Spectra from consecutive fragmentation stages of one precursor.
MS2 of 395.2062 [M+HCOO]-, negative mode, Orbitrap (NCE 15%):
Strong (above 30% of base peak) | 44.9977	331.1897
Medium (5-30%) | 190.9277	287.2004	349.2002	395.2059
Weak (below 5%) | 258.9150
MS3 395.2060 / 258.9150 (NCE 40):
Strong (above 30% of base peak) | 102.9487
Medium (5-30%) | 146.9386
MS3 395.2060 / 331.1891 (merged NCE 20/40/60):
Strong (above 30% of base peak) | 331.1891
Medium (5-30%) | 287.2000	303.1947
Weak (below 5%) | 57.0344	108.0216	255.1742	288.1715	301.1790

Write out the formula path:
C21H31O7-, minus CH4O3 gives C20H27O4-
1. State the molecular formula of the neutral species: C20H30O5
2. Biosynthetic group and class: Terpenoids; Diterpenoids
3. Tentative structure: C=C1CCC2C(C)(CO)C(O)CCC2(C)C1CC=C1C(=O)OCC1O
4. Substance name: Andrographolide
5. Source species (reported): Andrographis paniculata
